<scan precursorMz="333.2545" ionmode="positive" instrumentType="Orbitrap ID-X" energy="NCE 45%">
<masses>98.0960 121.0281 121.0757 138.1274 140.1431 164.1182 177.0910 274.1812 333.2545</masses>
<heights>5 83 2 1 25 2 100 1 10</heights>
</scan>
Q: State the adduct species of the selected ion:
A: [M+H]+
Q: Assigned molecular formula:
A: C20H32N2O2
Q: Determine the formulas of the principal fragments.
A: 177.0910 C11H13O2+, 140.1431 C9H18N+, 121.0281 C7H5O2+
Q: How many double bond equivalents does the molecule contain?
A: 6
Q: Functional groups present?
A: amide, tertiary amine, benzene ring, piperidine
Q: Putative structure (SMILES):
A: CCCCOc1ccc(C(=O)NCC2CCN(C(C)C)CC2)cc1
